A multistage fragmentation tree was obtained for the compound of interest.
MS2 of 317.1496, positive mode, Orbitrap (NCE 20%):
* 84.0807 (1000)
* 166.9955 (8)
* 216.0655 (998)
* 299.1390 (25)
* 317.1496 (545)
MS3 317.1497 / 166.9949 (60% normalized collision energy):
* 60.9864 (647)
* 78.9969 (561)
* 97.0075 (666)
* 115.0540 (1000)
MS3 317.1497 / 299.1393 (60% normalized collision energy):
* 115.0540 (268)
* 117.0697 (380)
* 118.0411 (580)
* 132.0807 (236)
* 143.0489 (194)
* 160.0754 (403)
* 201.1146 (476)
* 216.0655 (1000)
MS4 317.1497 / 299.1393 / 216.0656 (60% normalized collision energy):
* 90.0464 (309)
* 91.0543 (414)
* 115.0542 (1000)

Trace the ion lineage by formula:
C17H21N2O4+, minus H2O gives C17H19N2O3+, minus C5H9N gives C12H10NO3+
- Name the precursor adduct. [M+H]+
- What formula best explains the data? C17H20N2O4
- Proposed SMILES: O=C1CC(Cc2ccc(C(=O)N3CCCC3CO)cc2)C(=O)N1
